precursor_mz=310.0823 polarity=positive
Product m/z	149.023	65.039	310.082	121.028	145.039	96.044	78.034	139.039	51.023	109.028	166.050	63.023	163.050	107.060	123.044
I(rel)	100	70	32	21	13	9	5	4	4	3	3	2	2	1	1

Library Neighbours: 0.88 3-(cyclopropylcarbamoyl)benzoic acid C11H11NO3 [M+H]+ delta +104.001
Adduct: [M+H]+
Formula: C16H11N3O4
Fragments: 149.023 C8H5O3+; 145.039 C8H5N2O+; 121.028 C7H5O2+; 78.034 C5H4N+; 65.039 C5H5+
Groups: amide; benzene ring; pyridine
Smiles: c1(C(=O)Nc2cc(-c3ccccn3)no2)ccc2c(c1)OCO2
Name: N-[3-(PYRIDIN-2-YL)-1,2-OXAZOL-5-YL]-2H-1,3-BENZODIOXOLE-5-CARBOXAMIDE
Instrument: Orbitrap ID-X, MSn scans merged into one pseudo-MS2
Collision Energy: NCE 20/30/40/60 merged
